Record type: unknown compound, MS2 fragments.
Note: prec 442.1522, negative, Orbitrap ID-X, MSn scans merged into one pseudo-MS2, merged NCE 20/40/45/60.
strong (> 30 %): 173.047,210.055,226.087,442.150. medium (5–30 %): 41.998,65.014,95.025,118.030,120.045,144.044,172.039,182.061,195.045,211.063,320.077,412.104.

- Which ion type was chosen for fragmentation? [M-H]-
- MolecularFormula: C24H21N5O4
- Structure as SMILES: COc1ccc(C(NC(=O)c2cnc(-c3cccnn3)[nH]c2=O)c2ccc(OC)cc2)cc1
